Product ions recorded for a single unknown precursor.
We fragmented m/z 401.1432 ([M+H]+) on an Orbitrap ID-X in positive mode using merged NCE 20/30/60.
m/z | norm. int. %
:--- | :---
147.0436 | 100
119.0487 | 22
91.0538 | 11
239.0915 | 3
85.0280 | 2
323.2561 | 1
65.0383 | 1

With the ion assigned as [M+H]+, the free molecule has mass 401.1432 - 1.0073 = 400.1359.
How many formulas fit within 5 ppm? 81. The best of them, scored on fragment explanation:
C15H16N10O4 +0.8 ppm, 99%
C19H25FO6S +0.8 ppm, 99%
C15H24N6O3S2 +2.0 ppm, 99%
C18H24O10 -2.6 ppm, 99%
Equal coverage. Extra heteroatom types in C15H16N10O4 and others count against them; C18H24O10 stands (-2.6 ppm, RDBE 7).
Going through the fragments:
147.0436 C9H7O2+, loss of C9H18O8; coumaroyl acylium
119.0487 C8H7O+, loss of C10H18O9
91.0538 C7H7+, loss of C11H18O10; benzyl/tropylium
What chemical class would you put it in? Lipids and lipid-like molecules > Glycerolipids
Annotated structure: Regaloside A (C18H24O10), O=C(C=Cc1ccc(O)cc1)OCC(O)COC1OC(CO)C(O)C(O)C1O
